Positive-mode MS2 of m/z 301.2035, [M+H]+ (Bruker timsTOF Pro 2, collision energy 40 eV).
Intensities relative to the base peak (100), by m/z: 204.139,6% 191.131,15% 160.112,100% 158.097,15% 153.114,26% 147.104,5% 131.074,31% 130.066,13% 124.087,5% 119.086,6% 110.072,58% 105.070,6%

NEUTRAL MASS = 300.1950
PRECURSOR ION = C17H25N4O+
FRAGMENTS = 204.139 C13H18NO+; 160.112 C11H14N+; 158.097 C11H12N+; 153.114 C7H13N4+; 131.074 C9H9N+; 130.066 C9H8N+; 119.086 C9H11+; 110.072 C5H8N3+
FORMULA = C17H24N4O
RDBE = 8
GROUPS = tertiary amine; benzene ring; morpholine
NAME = 4-[(5-ethyl-1H-1,2,4-triazol-3-yl)methyl]-2-(4-ethylphenyl)morpholine
SMILES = CCc1ccc(C2CN(Cc3n[nH]c(CC)n3)CCO2)cc1
